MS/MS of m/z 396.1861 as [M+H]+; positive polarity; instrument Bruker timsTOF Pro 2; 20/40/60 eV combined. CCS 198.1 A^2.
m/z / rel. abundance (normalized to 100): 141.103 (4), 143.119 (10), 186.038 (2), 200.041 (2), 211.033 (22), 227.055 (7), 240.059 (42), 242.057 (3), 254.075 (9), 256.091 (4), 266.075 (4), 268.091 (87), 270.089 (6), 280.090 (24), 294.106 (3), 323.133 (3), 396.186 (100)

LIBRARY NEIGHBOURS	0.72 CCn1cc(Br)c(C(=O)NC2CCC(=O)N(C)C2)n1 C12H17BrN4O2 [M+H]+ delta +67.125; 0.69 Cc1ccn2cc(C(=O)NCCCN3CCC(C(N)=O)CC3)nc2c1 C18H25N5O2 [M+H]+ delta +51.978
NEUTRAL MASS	395.1780
FORMULA	C21H25N5OS
RDBE	12
SMILES	CCNC(=O)CN1CCCN(c2ncnc3sc(-c4ccccc4)cc23)CC1
